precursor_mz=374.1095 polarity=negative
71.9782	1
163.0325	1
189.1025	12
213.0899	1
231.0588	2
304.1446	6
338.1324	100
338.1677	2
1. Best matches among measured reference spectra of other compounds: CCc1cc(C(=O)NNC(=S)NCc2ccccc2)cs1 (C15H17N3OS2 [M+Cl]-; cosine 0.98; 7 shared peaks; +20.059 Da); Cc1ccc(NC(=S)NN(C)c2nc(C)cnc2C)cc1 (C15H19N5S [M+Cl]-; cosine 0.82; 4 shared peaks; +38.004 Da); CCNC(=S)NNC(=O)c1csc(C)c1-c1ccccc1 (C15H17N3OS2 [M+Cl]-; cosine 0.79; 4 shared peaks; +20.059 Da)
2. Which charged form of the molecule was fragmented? [M+Cl]-
3. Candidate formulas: C9H19F2N9OS (-0.1 ppm), C17H23FNO3P (+0.4 ppm), C11H25N5O3S2 (+0.6 ppm), C19H21N3OS (-1.3 ppm), C13H20F3N3O4 (-1.5 ppm); 25 CHNOPSFCl formulas within 5 ppm
4. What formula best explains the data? C19H21N3OS
5. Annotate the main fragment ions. 338.1324 C19H20N3OS-; 189.1025 C11H13N2O-
6. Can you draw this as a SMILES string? Cc1ccc(C2CC2C(=O)NNC(=S)NCc2ccccc2)cc1
7. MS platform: Orbitrap ID-X
8. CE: NCE 20
